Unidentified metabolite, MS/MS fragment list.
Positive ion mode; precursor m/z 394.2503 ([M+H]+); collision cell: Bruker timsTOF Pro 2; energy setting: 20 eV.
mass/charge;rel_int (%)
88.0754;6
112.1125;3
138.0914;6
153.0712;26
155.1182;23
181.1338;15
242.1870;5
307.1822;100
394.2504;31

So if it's [M+H]+, the molecule itself is 394.2503 - 1.0073 = 393.2430 Da.
formula_candidates=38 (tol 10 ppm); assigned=C21H32FN3O3; error=+0.6 ppm; rdbe=7
Candidate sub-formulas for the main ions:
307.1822 C17H24FN2O2+, loss of morpholine (C4H9NO)
181.1338 C10H17N2O+, loss of C11H16FNO2
155.1182 C8H15N2O+, loss of C13H18FNO2
153.0712 C9H10FO+, loss of C12H23N3O2
138.0914 C8H12NO+, loss of C13H21FN2O2
Annotation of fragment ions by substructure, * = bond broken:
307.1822 *C1(CC)CCN(C(=O)NC(C)c2ccc(OC)c(F)c2)CC1
155.1182 *NC(=O)N1CCC(*)(CC)CC1
153.0712 *C(C)c1ccc(OC)c(F)c1
138.0914 *C(=O)N1CCC(*)(CC)CC1
Assigned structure CCC1(N2CCOCC2)CCN(C(=O)NC(C)c2ccc(OC)c(F)c2)CC1; molecular formula C21H32FN3O3.
